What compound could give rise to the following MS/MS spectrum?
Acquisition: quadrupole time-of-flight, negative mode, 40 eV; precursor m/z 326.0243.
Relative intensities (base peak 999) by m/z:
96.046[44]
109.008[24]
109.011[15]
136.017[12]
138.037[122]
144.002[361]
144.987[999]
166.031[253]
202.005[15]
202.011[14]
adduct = [M-H]-
formula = C14H11ClFNO5
smiles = O=C(COc1ccc(F)cc1Cl)NCc1ccc(C(=O)O)o1
